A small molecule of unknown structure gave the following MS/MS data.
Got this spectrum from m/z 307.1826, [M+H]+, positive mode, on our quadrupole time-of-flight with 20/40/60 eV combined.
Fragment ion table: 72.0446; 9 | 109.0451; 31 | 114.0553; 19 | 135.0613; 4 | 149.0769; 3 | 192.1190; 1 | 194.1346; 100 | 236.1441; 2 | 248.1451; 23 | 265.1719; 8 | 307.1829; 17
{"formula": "C17H23FN2O2", "smiles": "CC(=O)NCCC(=O)N1CCC(Cc2ccc(F)cc2)CC1"}
